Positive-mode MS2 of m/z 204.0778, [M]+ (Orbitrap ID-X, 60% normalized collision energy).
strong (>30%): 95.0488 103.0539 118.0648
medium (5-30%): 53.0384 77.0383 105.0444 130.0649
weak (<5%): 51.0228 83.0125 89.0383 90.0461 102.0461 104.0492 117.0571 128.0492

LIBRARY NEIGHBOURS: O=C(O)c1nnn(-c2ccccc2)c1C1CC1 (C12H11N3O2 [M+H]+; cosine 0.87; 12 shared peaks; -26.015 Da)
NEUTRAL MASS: 204.0786
FORMULA: C12H12O3
FRAGMENTS: 103.0539 C8H7+; 77.0383 C6H5+
DIAGNOSTIC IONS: 77.0383 = phenyl
GROUPS: carboxylic acid; benzene ring; furan
SMILES: c1oc2cc(C)c(C)cc2c1CC(=O)O
